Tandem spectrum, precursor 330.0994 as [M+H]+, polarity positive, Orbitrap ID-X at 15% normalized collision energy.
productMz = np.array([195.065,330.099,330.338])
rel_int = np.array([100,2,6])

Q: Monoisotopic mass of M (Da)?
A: 329.0933
Q: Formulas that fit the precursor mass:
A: C8H17F5N3O3P (-2.0 ppm), C18H11N5O2 (+2.6 ppm), C14H19NO6S (-3.6 ppm), C10H15F4N5OS (-3.7 ppm), C15H15ClF3N3 (+4.4 ppm); 31 CHNOPSFCl formulas within 5 ppm
Q: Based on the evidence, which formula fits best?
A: C14H19NO6S
Q: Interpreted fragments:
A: 195.065 C10H11O4+
Q: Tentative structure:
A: COc1cc(C(=O)NC2CCS(=O)(=O)C2)cc(OC)c1OC
